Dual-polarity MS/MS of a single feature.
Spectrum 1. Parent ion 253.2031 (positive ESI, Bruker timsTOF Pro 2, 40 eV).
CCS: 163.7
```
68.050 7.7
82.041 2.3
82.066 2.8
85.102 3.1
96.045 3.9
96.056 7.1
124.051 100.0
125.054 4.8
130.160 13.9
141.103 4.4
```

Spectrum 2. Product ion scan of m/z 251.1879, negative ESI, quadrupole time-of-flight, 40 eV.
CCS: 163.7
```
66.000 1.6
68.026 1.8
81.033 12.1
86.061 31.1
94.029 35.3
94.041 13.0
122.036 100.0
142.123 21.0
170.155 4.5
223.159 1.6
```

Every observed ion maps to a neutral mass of 252.1958 from 253.2031 as [M+H]+; 252.1952 from 251.1879 as [M-H]-.
Predicted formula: C13H24N4O. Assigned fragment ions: from the [M+H]+ precursor, 130.160 C8H20N+; 124.051 C5H6N3O+; 96.056 C4H6N3+; 96.045 C5H6NO+; 68.050 C4H6N+. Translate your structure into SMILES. c1(CCC(=O)N(CC)CC(CC)CC)c[nH]nn1.
